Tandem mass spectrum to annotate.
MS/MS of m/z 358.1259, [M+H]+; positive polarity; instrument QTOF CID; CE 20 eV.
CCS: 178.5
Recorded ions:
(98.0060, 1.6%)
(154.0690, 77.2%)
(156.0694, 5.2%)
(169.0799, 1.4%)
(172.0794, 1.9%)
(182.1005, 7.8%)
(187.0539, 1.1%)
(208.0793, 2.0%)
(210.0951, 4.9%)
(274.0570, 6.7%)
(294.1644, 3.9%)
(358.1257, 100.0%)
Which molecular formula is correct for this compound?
C15H23N3O3S2
Detected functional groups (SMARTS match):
sulfone, thiazole
Please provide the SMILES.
CC(C)c1noc(C(C)S(=O)(=O)Cc2csc(C(C)(C)C)n2)n1
